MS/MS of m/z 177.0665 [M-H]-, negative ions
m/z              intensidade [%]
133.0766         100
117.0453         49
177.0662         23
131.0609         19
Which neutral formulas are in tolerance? C4H11ClN6 (+2.3 ppm), C9H10N2O2 (-2.5 ppm). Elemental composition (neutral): C9H10N2O2. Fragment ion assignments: 133.0766 C8H9N2-; 131.0609 C8H7N2-; 117.0453 C7H5N2-. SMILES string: O=C(O)C1CCc2ncncc2C1. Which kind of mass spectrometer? Orbitrap ID-X. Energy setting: NCE 30.
